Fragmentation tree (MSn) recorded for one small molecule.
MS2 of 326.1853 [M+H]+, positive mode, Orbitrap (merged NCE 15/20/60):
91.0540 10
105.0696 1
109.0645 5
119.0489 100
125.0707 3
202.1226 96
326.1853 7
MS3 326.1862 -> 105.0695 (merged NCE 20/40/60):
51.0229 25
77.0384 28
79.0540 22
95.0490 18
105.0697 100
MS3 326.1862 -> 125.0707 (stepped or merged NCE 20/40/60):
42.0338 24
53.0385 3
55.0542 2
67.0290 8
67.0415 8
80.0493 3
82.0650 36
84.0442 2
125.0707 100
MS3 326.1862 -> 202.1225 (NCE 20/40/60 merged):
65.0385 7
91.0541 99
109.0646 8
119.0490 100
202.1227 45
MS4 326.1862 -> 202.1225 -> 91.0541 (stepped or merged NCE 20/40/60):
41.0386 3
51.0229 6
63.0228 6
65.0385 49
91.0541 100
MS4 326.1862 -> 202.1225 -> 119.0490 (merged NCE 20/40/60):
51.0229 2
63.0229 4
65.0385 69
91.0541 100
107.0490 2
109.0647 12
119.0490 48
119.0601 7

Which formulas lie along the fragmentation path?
C19H24N3O2+ -(C13H15NO)-> C6H9N2O+
C19H24N3O2+ -(C6H8N2O)-> C13H16NO+ -(C6H9NO)-> C7H7+
C19H24N3O2+ -(C6H8N2O)-> C13H16NO+ -(C5H9N)-> C8H7O+
{"formula": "C19H23N3O2", "smiles": "Cc1cc(C)nc(OC2CCCN(C(=O)c3ccccc3C)C2)n1"}
